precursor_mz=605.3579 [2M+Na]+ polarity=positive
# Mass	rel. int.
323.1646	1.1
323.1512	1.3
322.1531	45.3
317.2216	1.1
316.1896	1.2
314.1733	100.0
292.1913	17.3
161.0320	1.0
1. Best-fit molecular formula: C17H25NO3
2. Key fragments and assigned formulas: 314.1733 C17H25NNaO3+
3. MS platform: Bruker timsTOF Pro 2
4. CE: 40 eV
5. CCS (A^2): 250.5
